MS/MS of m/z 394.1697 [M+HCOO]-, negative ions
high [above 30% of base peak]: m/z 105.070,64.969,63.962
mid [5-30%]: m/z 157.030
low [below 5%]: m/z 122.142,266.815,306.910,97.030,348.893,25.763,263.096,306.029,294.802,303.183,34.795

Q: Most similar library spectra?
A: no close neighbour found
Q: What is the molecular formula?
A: C19H27NO3S
Q: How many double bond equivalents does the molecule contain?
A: 7
Q: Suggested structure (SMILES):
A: Cc1ccccc1CC(C)(C)NC(=O)C1CC12CCS(=O)(=O)CC2
Q: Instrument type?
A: Bruker timsTOF Pro 2
Q: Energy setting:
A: 60 eV
Q: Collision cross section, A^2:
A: 192.8
